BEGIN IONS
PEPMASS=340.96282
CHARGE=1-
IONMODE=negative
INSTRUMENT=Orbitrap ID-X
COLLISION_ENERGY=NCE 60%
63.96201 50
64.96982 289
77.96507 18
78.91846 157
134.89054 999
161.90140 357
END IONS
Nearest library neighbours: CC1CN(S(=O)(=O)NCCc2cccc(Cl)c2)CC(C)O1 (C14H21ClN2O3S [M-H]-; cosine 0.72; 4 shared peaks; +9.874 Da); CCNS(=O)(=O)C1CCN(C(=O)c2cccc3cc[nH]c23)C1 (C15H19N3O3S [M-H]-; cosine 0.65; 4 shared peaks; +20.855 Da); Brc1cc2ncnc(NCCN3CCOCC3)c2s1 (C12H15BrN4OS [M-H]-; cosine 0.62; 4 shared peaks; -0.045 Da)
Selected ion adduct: [M-H]-
Provide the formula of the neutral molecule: C9H15BrN2O3S2
Assign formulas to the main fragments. 161.90140 C3HBrNS-, 78.91846 Br-, 64.96982 HO2S-, 63.96201 O2S-
Hallmark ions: 78.91846 = bromide
Unsaturation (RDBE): 3
Canonical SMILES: CC(C)CC(O)CNS(=O)(=O)c1sncc1Br
